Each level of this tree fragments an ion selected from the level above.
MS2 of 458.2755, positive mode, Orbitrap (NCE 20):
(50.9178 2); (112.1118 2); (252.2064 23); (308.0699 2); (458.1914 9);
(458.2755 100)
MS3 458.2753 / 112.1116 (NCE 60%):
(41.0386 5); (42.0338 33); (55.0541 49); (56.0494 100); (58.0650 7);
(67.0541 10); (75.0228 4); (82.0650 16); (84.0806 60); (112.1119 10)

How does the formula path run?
C24H36N5O4+, minus C17H22N4O4 gives C7H14N+
1. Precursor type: [M+H]+
2. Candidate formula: C24H35N5O4
3. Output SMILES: CCN1CCCC1CNC(=O)C1CCN(Cc2nc(-c3ccc(OC)c(OC)c3)no2)CC1
